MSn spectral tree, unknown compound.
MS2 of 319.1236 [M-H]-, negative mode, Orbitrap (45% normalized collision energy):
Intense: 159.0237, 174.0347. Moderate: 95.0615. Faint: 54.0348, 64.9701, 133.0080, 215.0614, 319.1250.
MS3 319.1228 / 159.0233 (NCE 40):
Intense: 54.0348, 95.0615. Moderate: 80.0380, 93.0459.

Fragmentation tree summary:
C15H19N4O2S-, minus C10H12N2 gives C5H7N2O2S-
- Determine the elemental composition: C15H20N4O2S
- Tentative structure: C1c2ccccc2CNC1CNS(=O)(=O)c1cn(C)nc1C
